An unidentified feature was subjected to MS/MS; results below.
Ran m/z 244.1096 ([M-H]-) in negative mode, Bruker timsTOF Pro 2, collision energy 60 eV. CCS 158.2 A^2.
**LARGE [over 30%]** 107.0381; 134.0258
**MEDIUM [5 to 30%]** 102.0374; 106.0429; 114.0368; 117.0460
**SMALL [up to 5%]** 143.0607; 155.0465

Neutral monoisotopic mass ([M-H]-): 244.1096 + 1.0073 = 245.1169 Da
Within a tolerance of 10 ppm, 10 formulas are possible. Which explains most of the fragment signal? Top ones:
C5H17ClFN7O +0.7 ppm, 87%
C13H15N3O2 +1.8 ppm, 94%
C10H16FN3O3 -2.8 ppm, 74%
C11H20NO3P -4.9 ppm, 67%
C8H16ClN7 +5.3 ppm, 85%
best_formula=C13H15N3O2 ppm_error=+1.8 rdbe=8
Breaking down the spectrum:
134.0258 C7H4NO2-, loss of C6H10N2
114.0368 C8H4N-, loss of C5H10N2O2
107.0381 C6H5NO-, loss of C7H9N2O
106.0429 C5H4N3-, loss of C8H10O2
Here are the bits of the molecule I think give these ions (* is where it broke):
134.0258 *Oc1ccccc1NC(*)=O
107.0381 *Nc1ccccc1O*
Match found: C13H15N3O2 / n1[nH]c(C(=O)Nc2ccccc2OCC)cc1C
